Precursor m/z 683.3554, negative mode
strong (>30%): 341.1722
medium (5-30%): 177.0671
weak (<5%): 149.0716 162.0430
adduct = [2M-H]-
neutral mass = 342.1804
formula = C17H22N6O2
fragments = 341.1722 C17H21N6O2-, 177.0671 C9H9N2O2-
smiles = Cc1nc(C)c(CCC(=O)N2CCN(c3ncccn3)CC2)c(=O)[nH]1
name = 2,6-dimethyl-5-{3-oxo-3-[4-(pyrimidin-2-yl)piperazin-1-yl]propyl}-3,4-dihydropyrimidin-4-one
instrument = Bruker timsTOF Pro 2
collision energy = 20/40/60 eV combined
ccs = 256.2
